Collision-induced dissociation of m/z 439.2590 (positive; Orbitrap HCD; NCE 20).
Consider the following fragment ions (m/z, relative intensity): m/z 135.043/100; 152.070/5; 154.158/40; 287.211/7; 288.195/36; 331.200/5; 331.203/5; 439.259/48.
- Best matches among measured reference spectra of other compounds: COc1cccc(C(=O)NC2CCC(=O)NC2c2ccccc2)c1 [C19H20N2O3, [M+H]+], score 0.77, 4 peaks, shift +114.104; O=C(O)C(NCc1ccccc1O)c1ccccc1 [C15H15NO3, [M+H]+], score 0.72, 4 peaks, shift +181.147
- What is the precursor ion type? [M+H]+
- What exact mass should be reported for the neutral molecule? 438.2519
- Which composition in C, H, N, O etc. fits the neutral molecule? C26H34N2O4
- What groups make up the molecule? amide; methoxy; benzene ring
- Compound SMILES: COc1ccc(C(=O)NCC2(C)CC(NC(=O)c3ccc(OC)cc3)CC(C)(C)C2)cc1
